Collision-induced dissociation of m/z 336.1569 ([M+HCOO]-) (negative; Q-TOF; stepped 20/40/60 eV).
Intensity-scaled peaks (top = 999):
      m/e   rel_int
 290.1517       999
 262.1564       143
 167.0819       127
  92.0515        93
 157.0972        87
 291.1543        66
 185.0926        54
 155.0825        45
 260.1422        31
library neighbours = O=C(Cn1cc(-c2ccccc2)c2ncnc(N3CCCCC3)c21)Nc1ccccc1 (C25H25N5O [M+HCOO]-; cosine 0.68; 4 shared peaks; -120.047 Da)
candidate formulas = C15H21N3O3 (+1.4 ppm), C9H22N7O2P (+4.9 ppm), C13H18FN7 (-7.1 ppm), C13H20F3N3O (+9.8 ppm); 14 CHNOPSFCl formulas within 10 ppm
formula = C15H21N3O3
neutral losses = CH2O2 (formic acid from the adduct) to 290.1517
groups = amide, lactam, alcohol, pyridine
smiles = O=C(CN1CCCCC(O)C1=O)NCCc1cccnc1
